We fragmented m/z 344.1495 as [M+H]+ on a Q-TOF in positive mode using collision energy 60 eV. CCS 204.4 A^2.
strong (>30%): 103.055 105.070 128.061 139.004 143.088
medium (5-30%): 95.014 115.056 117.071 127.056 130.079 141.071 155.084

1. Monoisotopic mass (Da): 343.1420
2. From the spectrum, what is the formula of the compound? C19H21NO5
3. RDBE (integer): 10
4. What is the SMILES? Cc1ccccc1C1(CNC(=O)c2ccc(C(=O)O)o2)CCOCC1
5. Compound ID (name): 5-({[4-(2-methylphenyl)oxan-4-yl]methyl}carbamoyl)furan-2-carboxylic acid
